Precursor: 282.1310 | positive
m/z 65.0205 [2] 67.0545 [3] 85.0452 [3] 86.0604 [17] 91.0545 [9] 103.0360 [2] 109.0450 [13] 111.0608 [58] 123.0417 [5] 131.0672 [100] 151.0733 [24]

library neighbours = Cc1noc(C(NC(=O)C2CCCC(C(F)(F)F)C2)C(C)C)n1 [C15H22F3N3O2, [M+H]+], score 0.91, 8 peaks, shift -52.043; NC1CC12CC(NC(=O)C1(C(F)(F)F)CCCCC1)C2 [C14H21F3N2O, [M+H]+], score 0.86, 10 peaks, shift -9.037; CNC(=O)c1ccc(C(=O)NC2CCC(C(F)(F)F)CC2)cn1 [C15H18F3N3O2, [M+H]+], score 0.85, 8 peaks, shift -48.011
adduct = [M+H]+
formula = C12H18F3NO3
precursor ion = C12H19F3NO3+
rdbe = 3
smiles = CC(CNC(=O)C1CCCCC1C(F)(F)F)C(=O)O
instrument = Bruker timsTOF Pro 2
collision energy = 40 eV
ccs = 155.3
